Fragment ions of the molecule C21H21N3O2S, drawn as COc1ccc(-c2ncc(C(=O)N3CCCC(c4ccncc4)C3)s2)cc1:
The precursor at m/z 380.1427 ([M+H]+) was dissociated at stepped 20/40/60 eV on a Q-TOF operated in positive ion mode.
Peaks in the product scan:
# m/z|相対強度|帰属
117.0602|0.03|
118.0658|0.02|C8H8N+
120.0815|0.30|C8H10N+
130.0662|0.08|C9H8N+
131.0734|0.08|C9H9N+
132.0812|0.03|C9H10N+
133.0532|0.08|C8H7NO+
144.0817|0.06|C10H10N+
146.0972|0.22|C10H12N+
149.0303|0.02|C8H7NS+
177.0254|0.02|C9H7NOS+
190.0332|0.34|C10H8NOS+
192.0487|0.06|C10H10NOS+
218.0282|0.19|C11H8NO2S+
380.1444|1.00|C21H22N3O2S+
